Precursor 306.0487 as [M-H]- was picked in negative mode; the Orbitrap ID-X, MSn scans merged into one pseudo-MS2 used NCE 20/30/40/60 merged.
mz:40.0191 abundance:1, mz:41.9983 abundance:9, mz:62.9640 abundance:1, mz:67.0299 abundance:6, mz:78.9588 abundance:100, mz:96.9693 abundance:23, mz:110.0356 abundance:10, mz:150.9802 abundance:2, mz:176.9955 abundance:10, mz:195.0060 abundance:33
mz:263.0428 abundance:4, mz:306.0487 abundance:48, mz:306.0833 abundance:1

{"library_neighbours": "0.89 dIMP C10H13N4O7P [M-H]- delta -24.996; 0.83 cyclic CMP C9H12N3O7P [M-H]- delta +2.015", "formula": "C9H14N3O7P", "precursor_ion": "C9H13N3O7P-", "class": "Nucleosides, nucleotides, and analogues / Pyrimidine nucleotides", "smiles": "Nc1ccn(C2CC(O)C(COP(=O)(O)O)O2)c(=O)n1", "name": "[(2R,3S,5R)-3-hydroxy-5-(2-hydroxy-4-iminopyrimidin-1-yl)oxolan-2-yl]methyl dihydrogen phosphate", "reported_from": "Escherichia coli"}
